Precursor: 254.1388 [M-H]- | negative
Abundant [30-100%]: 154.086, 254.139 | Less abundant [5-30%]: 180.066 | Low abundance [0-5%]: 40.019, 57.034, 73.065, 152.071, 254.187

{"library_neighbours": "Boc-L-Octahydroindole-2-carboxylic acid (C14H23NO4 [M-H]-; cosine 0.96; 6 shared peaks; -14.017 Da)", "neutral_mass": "255.1471", "formula": "C13H21NO4", "precursor_ion": "C13H20NO4-", "class": "Organic acids and derivatives / Carboxylic acids and derivatives", "smiles": "CC(C)(C)OC(=O)N1C(C(=O)O)CC2CCCC21", "instrument": "Orbitrap ID-X", "collision_energy": "stepped or merged NCE 20/45/60"}
